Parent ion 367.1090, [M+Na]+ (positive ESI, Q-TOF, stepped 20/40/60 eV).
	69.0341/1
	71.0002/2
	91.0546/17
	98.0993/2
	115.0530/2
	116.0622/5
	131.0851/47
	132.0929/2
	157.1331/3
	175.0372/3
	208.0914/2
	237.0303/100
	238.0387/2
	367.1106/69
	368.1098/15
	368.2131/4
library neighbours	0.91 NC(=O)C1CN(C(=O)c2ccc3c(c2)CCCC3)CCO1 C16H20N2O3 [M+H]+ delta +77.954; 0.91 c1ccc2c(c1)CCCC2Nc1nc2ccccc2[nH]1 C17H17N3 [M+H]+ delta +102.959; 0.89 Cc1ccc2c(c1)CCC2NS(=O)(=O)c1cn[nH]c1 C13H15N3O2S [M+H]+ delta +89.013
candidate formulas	C18H20N2O3S (+0.9 ppm), C10H19ClF2N6O3 (+6.6 ppm), C16H19F3N2OS (+8.0 ppm); 81 CHNOPSFCl formulas within 10 ppm
formula	C18H20N2O3S
fragments	237.0303 C8H10N2NaO3S+; 131.0851 C10H11+; 116.0622 C9H8+; 91.0546 C7H7+
smiles	CC(=O)Nc1ccc(S(=O)(=O)NC2CCc3cc(C)ccc32)cc1
